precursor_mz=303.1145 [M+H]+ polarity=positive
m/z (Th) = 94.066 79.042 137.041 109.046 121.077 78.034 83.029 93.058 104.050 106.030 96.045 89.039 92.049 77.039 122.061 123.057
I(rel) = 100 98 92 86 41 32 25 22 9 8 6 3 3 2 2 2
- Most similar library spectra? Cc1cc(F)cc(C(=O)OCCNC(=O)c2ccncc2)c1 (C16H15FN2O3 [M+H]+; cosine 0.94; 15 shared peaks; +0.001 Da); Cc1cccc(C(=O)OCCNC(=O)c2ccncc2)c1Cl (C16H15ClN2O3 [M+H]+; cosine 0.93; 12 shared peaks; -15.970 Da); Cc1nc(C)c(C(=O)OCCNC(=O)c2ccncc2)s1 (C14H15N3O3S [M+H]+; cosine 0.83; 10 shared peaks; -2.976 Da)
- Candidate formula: C16H15FN2O3
- Elemental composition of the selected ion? C16H16FN2O3+
- Fragment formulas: 137.041 C8H6FO+; 109.046 C7H6F+; 79.042 C5H5N+; 78.034 C5H4N+
- Signature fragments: 109.046 = fluorobenzyl; 77.039 = phenyl
- Inferred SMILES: Cc1cccc(C(=O)OCCNC(=O)c2ccncc2)c1F
- Identify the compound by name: 2-[(pyridin-4-yl)formamido]ethyl 2-fluoro-3-methylbenzoate
- Which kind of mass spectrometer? Bruker timsTOF Pro 2
- Energy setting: 60 eV
- Collision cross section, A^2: 175.6
